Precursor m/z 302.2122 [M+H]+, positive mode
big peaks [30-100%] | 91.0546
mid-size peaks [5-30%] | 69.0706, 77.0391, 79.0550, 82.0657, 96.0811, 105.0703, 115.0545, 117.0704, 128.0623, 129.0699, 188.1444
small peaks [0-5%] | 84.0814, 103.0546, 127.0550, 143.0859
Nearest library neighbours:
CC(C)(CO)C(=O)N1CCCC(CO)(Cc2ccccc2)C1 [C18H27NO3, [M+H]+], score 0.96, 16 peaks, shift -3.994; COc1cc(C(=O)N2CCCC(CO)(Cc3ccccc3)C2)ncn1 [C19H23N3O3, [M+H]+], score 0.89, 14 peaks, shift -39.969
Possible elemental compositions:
C19H27NO2 (+2.5 ppm), C12H24FN7O (+7.6 ppm), C14H25F2N5 (-9.6 ppm); 9 CHNOPSFCl formulas within 10 ppm
MolecularFormula:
C19H27NO2
The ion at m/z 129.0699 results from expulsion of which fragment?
C9H19NO2
Identity:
(3-benzyl-1-cyclopentanecarbonylpiperidin-3-yl)methanol
Resolved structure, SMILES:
O=C(C1CCCC1)N1CCCC(CO)(Cc2ccccc2)C1
Instrument:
Bruker timsTOF Pro 2
Which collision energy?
60 eV
CCS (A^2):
171.3
